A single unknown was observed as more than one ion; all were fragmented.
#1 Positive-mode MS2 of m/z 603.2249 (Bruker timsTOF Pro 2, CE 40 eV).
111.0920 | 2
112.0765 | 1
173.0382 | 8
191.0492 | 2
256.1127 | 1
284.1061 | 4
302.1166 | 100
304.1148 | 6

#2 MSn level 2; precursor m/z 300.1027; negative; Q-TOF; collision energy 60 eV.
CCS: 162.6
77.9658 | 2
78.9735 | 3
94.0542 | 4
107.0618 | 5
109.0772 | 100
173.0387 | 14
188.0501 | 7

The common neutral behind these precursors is 301.1088 from 603.2249 as [2M+H]+; 301.1100 from 300.1027 as [M-H]-.
Neutral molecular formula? C12H19N3O4S. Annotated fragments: from the [M-H]- precursor, 188.0501 C6H10N3O2S-, 173.0387 C6H9N2O2S-, 109.0772 C6H9N2-, 107.0618 C6H7N2-, 94.0542 C5H6N2-. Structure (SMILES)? Cc1nn(C)c(C)c1S(=O)(=O)N1CC(C)C(C(=O)O)C1.
